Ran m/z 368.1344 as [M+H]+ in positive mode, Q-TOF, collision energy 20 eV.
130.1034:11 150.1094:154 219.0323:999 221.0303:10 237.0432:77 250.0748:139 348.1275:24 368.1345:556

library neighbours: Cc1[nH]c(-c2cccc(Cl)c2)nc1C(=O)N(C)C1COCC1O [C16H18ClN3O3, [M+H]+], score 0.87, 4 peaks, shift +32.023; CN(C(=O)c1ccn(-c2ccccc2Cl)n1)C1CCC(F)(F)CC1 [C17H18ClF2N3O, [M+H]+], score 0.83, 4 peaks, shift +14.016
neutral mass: 367.1263
candidate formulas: C20H24Cl2FN (+0.4 ppm), C18H20ClF2N3O (+2.3 ppm), C14H24F2N3O2PS (-6.4 ppm), C17H22ClN3O4 (-7.5 ppm), C16H14FN9O (-9.3 ppm); 88 CHNOPSFCl formulas within 10 ppm
formula: C18H20ClF2N3O
groups: amide, benzene ring, imidazole, aryl chloride
smiles: Cc1[nH]c(-c2cccc(Cl)c2)nc1C(=O)N(C)C1CCC(F)(F)CC1
